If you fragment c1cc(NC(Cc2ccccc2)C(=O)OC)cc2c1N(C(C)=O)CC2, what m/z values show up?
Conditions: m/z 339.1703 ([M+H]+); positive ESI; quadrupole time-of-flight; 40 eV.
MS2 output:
above 30% of base peak: m/z 134.0843 [C8H10N2+] 176.0950 [C10H12N2O+]
5-30%: m/z 133.0764 [C8H9N2+]
below 5%: m/z 279.1491 [C18H19N2O+]
Collision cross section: 183.9
